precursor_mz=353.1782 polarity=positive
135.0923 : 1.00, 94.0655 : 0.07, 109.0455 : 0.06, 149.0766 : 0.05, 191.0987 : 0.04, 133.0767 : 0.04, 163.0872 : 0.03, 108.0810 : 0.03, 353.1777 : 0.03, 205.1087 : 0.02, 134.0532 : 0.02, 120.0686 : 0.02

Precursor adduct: [M+H]+
Chemical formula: C20H21FN4O
Informative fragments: 109.0455 = fluorobenzyl
Total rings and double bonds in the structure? 12
Structural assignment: Cc1ccc(F)cc1C1(c2noc(C3CCc4cnn(C)c4C3)n2)CC1
Which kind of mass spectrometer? Bruker timsTOF Pro 2
Collision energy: 40 eV
CCS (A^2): 174.7
